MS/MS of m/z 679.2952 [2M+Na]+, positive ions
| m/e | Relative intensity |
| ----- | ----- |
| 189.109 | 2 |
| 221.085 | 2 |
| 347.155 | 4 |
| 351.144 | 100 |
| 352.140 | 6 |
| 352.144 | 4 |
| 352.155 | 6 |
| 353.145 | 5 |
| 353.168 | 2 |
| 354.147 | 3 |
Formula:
C17H20N4O3
What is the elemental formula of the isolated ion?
C34H40N8NaO6+
Which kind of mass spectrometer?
Bruker timsTOF Pro 2
Energy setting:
20 eV
CCS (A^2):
250.8
